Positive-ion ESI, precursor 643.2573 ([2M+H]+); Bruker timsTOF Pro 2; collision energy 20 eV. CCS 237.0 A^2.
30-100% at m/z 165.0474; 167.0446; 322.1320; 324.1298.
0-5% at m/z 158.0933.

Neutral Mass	321.1244
Formula	C16H20ClN3O2
Fragments	322.1320 C16H21ClN3O2+; 165.0474 C10H10Cl+
Smiles	O=C1CCN(C(=O)NC(c2ccc(Cl)cc2)C2CC2)CCN1
